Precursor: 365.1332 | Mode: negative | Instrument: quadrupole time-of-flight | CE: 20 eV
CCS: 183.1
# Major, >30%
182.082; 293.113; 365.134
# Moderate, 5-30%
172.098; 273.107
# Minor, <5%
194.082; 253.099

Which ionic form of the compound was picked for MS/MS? [M-H]-
Deduce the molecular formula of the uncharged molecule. C15H21F3N2O5
Connectivity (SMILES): O=C(C1CC(=O)N(CC(F)(F)F)C1)N(CCC(=O)O)CC1CCCO1
